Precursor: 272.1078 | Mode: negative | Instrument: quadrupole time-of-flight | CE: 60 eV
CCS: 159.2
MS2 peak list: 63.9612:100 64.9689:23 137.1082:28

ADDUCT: [M-H]-
FORMULA: C11H19N3O3S
PRECURSOR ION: C11H18N3O3S-
SMILES: Cc1onc(N)c1S(=O)(=O)NC1CCCC1(C)C
